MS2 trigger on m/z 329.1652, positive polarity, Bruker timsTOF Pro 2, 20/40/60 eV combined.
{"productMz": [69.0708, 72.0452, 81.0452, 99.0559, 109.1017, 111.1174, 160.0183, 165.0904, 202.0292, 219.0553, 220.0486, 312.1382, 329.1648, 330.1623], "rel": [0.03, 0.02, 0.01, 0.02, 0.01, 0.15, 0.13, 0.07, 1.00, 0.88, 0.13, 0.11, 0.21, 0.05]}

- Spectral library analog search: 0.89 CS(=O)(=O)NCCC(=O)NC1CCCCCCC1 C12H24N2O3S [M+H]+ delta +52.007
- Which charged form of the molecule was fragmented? [M+H]+
- Mass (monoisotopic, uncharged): 328.1569
- Determine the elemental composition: C14H24N4O3S
- So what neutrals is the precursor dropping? H3N (ammonia) to 312.1382
- Functional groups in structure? amide; sulfonamide; pyrazole
- Structure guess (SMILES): CC(C1CCCCC1)N(C)C(=O)Cn1cc(S(N)(=O)=O)cn1
- Identify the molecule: N-(1-cyclohexylethyl)-N-methyl-2-(4-sulfamoyl-1H-pyrazol-1-yl)acetamide
